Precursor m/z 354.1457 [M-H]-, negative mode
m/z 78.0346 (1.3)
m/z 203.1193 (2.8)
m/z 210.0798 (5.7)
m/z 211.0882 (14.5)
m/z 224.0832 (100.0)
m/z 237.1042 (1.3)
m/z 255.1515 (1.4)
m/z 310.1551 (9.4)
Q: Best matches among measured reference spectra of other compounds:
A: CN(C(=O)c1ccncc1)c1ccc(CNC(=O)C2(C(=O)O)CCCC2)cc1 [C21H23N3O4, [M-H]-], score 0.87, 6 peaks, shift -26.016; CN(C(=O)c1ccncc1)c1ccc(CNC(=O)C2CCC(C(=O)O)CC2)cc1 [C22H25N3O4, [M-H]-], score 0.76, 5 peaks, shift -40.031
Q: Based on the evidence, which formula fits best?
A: C19H21N3O4
Q: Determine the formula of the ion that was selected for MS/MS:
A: C19H20N3O4-
Q: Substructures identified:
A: carboxylic acid, amide, benzene ring, pyridine
Q: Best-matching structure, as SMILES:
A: CN(C(=O)c1ccncc1)c1ccc(CNC(=O)C(C)(C)C(=O)O)cc1
Q: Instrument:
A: Bruker timsTOF Pro 2
Q: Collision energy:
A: 40 eV
Q: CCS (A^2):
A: 196.2
